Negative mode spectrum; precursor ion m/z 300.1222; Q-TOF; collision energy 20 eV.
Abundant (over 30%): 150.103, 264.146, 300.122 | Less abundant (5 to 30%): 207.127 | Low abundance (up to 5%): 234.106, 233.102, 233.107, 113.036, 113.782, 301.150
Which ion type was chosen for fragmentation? [M+Cl]-
MolecularFormula: C12H19N5O2
Can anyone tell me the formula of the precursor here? C12H19ClN5O2-
Report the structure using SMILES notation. CNC(=O)NCC(=O)N1CCC(c2cnc[nH]2)CC1
